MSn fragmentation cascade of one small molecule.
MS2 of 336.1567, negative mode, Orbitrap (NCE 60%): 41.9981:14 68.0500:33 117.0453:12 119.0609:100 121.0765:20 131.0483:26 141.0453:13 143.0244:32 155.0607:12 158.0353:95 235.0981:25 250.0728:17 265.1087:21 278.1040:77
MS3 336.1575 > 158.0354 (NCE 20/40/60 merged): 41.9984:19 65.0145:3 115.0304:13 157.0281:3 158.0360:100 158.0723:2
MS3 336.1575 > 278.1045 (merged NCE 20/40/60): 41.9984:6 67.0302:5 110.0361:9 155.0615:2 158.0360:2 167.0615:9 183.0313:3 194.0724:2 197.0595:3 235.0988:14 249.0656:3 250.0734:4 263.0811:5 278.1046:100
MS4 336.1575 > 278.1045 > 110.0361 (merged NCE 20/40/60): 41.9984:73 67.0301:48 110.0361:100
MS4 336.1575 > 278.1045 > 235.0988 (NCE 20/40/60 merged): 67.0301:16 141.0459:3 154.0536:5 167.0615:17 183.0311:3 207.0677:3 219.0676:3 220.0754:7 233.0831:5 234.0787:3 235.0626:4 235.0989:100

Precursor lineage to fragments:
C17H18N7O- -(C2H6N2)-> C15H12N5O- -(C11H8N2)-> C4H4N3O-
C17H18N7O- -(C2H6N2)-> C15H12N5O- -(CHNO)-> C14H11N4-
1. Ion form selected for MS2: [M-H]-
2. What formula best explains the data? C17H19N7O
3. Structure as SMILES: C1CCCn2c(C(=O)Nc3cccc(-c4nnnn4CC)c3)cnc21
